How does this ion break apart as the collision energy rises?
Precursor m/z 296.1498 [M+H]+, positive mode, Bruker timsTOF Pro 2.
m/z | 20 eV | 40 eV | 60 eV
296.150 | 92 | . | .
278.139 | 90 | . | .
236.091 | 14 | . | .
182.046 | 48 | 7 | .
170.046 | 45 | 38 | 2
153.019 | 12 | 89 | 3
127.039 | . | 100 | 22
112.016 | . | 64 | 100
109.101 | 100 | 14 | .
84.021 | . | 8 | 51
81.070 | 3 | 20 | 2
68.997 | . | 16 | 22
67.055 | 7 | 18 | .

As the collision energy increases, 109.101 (C8H13+) gives way to 112.016 (C5H4O3+) as the dominant ion.
formula	C15H21NO5
smiles	COc1coc(C(=O)NCC2CC(C)OC(C)C2)cc1=O
